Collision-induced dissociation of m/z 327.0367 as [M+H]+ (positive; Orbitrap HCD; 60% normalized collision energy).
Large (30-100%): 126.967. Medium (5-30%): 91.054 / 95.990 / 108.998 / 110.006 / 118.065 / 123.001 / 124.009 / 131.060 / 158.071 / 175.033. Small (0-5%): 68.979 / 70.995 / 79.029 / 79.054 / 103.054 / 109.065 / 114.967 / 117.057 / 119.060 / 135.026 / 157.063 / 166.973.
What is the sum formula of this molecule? C15H10N4OS2. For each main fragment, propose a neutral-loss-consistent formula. 91.054 C7H7+. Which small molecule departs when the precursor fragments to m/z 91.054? C8H4N4OS2. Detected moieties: benzene ring, thiophene. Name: 3-(4-methylphenyl)-7-(2-thienyl)-4H-[1,3,4]thiadiazolo[2,3-c][1,2,4]triazin-4-one. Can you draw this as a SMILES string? Cc1ccc(-c2nnc3sc(-c4cccs4)nn3c2=O)cc1.
